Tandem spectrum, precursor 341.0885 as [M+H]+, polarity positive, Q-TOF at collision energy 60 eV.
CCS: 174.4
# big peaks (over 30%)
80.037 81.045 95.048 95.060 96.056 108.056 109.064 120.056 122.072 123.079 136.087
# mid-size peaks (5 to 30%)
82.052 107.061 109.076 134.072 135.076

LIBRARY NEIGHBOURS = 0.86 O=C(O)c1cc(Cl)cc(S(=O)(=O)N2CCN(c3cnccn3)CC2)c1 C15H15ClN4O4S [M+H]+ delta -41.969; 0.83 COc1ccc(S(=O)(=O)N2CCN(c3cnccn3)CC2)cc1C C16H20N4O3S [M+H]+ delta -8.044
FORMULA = C14H14F2N4O2S
FRAGMENTS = 136.087 C7H10N3+, 122.072 C6H8N3+, 120.056 C6H6N3+, 108.056 C5H6N3+, 107.061 C6H7N2+, 96.056 C4H6N3+, 81.045 C4H5N2+, 80.037 C4H4N2+
SMILES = O=S(=O)(c1cc(F)cc(F)c1)N1CCN(c2cnccn2)CC1
NAME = 2-[4-(3,5-difluorobenzenesulfonyl)piperazin-1-yl]pyrazine
